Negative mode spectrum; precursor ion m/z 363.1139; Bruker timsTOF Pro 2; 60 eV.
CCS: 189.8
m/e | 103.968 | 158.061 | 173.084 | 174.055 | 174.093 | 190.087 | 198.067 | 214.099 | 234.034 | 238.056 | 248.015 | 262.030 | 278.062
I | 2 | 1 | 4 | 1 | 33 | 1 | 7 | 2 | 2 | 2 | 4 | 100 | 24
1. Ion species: [M-H]-
2. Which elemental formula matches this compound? C16H20N4O4S
3. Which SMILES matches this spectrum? CC(C)c1nnc(NS(=O)(=O)c2ccc3c(c2)C(C)(C)CC(=O)N3)o1
